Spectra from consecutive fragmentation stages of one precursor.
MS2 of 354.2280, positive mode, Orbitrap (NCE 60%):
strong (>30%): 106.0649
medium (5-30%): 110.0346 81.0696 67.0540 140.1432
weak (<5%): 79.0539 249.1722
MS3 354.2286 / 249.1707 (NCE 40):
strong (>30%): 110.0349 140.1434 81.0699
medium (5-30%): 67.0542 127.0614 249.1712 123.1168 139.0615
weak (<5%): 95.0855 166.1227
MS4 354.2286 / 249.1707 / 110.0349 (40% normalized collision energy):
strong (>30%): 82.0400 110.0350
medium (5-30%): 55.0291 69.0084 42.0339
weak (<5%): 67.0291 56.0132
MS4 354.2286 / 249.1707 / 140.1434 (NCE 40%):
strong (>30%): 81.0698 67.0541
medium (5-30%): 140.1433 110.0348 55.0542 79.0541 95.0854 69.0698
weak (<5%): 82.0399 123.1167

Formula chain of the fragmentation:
C20H28N5O+, minus C7H7N gives C13H21N4O+, minus C9H17N gives C4H4N3O+
C20H28N5O+, minus C7H7N gives C13H21N4O+, minus C4H3N3O gives C9H18N+
Adduct	[M+H]+
Formula	C20H27N5O
Smiles	CC1CCN(C(=O)Nc2ccn(CCc3ccncc3)n2)CC12CCC2
